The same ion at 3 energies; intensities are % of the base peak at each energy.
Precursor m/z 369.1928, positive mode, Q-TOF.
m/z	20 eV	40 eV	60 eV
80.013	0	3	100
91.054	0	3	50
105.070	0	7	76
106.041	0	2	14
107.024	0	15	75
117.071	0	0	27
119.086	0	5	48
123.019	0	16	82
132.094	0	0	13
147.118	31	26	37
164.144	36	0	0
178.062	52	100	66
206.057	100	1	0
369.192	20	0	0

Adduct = [M+H]+
Fragments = 206.057 C9H8N3O3+; 178.062 C8H8N3O2+; 164.144 C11H18N+; 147.118 C11H15+; 132.094 C10H12+; 119.086 C9H11+; 117.071 C9H9+; 107.024 C5H3N2O+
Formula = C20H24N4O3
Smiles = CCn1cc(C#N)c(=O)n(CC(=O)NCCc2ccc(C(C)C)cc2)c1=O
